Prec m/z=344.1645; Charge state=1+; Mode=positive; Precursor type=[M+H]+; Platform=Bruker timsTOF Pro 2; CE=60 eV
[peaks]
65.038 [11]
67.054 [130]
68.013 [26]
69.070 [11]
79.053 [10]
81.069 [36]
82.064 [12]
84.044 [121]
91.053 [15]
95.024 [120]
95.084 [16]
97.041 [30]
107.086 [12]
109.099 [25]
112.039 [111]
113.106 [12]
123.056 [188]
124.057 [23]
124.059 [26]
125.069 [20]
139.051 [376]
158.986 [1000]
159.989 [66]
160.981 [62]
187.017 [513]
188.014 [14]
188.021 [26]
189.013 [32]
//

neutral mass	343.1566
formula	C15H25N3O4S
groups	methoxy, sulfonamide, pyrazole
name	N-[(4-methoxy-1-methylcyclohexyl)methyl]-5H,6H,7H-pyrazolo[3,2-b][1,3]oxazine-3-sulfonamide
smiles	COC1CCC(C)(CNS(=O)(=O)c2cnn3c2OCCC3)CC1
